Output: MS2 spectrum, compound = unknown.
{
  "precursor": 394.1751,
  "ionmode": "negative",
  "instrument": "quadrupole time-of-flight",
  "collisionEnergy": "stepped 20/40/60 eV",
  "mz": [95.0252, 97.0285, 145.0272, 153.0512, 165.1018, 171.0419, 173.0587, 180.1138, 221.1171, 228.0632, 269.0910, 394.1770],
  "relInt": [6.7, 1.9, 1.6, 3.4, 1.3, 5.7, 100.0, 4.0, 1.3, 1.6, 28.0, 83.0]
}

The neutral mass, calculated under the [M-H]- assumption, is 394.1751 + 1.0073 = 395.1824 Da.
Elemental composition C20H24F3N3O2 (+0.8 ppm, RDBE 9), picked from 83 formulas within 10 ppm.
Formulas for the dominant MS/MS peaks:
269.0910 C13H12F3N2O-, loss of C7H11NO
180.1138 C9H14N3O-, loss of C11H9F3O
173.0587 C9H8F3-, loss of C11H15N3O2
171.0419 C9H6F3-, loss of C11H17N3O2
153.0512 C9H7F2-, loss of C11H16FN3O2
95.0252 C4H3N2O-, loss of C16H20F3NO
Proposed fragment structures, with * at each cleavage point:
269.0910 *Cc1noc(CC(C)c2cccc(C(F)(F)F)c2)n1
173.0587 *C(C)c1cccc(C(F)(F)F)c1
171.0419 *C(C)c1cccc(C(F)(F)F)c1
95.0252 *Cc1noc(C*)n1
Answer: C20H24F3N3O2, CC(Cc1nc(CC(=O)NC2CCCCC2)no1)c1cccc(C(F)(F)F)c1
Can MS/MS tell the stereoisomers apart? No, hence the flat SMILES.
